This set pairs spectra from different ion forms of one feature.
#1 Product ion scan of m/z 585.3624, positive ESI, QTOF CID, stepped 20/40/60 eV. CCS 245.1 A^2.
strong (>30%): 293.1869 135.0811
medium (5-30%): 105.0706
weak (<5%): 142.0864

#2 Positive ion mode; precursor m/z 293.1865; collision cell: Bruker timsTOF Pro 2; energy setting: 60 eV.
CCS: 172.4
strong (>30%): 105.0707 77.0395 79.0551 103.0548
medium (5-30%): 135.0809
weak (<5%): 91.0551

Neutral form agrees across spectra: 292.1776 from 585.3624 as [2M+H]+, 292.1792 from 293.1865 as [M+H]+.
FORMULA: C16H24N2O3
FRAGMENTS: from the [2M+H]+ precursor, 293.1869 C16H25N2O3+, 142.0864 C7H12NO2+, 135.0811 C9H11O+, 105.0706 C8H9+
SMILES: COc1cc(C)ccc1CNC(=O)C1(CN)CCOCC1
